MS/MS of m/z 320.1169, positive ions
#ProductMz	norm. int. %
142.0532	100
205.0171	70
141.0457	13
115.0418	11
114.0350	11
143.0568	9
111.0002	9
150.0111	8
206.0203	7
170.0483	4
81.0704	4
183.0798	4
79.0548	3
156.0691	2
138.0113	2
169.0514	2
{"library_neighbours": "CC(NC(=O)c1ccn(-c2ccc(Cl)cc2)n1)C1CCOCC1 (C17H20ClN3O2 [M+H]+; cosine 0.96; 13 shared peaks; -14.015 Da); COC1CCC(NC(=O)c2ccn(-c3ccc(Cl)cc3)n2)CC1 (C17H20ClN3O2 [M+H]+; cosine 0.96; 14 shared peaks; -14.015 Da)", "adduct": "[M+H]+", "candidate_formulas": "C16H18ClN3O2 (+2.7 ppm), C15H23Cl2NO2 (-3.0 ppm), C9H20F3N5S2 (-5.0 ppm), C12H24Cl2FNO3 (-6.6 ppm); 55 CHNOPSFCl formulas within 10 ppm", "formula": "C16H18ClN3O2", "fragments": "205.0171 C10H6ClN2O+, 142.0532 C9H6N2+, 111.0002 C6H4Cl+, 81.0704 C6H9+, 79.0548 C6H7+", "rdbe": "9", "smiles": "CC1(C)CC(NC(=O)c2ccn(-c3ccc(Cl)cc3)n2)CO1", "name": "1-(4-chlorophenyl)-N-(5,5-dimethyloxolan-3-yl)-1H-pyrazole-3-carboxamide", "instrument": "Bruker timsTOF Pro 2", "collision_energy": "60 eV", "ccs": "178.5"}
